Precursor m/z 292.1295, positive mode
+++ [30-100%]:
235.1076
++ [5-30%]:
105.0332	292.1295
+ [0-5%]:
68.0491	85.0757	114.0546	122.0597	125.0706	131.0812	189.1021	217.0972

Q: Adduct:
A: [M+H]+
Q: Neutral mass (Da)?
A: 291.1219
Q: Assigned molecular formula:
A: C14H17N3O4
Q: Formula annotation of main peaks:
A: 235.1076 C12H15N2O3+, 131.0812 C5H11N2O2+, 122.0597 C7H8NO+, 105.0332 C7H5O+
Q: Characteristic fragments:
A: 105.0332 = benzoyl
Q: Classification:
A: Organic acids and derivatives / Carboxylic acids and derivatives
Q: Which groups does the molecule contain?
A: carboxylic acid, amide, primary amine, benzene ring, pyrrolidine
Q: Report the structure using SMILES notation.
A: NCC(=O)N1CC(NC(=O)c2ccccc2)CC1C(=O)O
Q: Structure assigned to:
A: Danegaptide
Q: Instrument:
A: Orbitrap ID-X
Q: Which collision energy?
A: NCE 20%
